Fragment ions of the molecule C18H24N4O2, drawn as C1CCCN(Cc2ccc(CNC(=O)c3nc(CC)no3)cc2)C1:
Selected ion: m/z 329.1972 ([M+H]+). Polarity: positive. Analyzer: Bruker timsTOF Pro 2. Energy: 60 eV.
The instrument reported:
intense	91.055
moderate	117.058 / 118.066 / 146.061
faint	99.056 / 116.050 / 119.050 / 128.050
Ion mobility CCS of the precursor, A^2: 190.5
